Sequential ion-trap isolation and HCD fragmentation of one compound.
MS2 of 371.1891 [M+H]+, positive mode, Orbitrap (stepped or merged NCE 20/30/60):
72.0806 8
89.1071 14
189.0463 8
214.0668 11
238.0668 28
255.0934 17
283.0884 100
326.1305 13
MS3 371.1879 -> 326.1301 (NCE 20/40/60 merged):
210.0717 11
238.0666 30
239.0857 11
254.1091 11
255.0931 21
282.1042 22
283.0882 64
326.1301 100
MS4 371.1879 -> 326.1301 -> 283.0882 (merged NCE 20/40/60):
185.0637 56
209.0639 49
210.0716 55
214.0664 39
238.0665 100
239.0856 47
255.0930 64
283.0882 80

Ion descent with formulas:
C20H24FN4O2+ -(C2H7N)-> C18H17FN3O2+ -(C2H5N)-> C16H12FN2O2+
Elemental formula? C20H23FN4O2
Predicted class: Organoheterocyclic compounds > Indoles and derivatives > Indolines
Putative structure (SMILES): CCNCCNC(=O)c1c(C)[nH]c(C=C2C(=O)Nc3ccc(F)cc32)c1C
Known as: N-Desethyl Sunitinib
